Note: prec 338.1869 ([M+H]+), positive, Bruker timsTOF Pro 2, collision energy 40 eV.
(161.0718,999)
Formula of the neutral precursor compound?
C20H23N3O2
Propose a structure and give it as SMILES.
C1CN(C(=O)Nc2cnc3c(c2)CCC3)CCC(c2ccccc2)O1
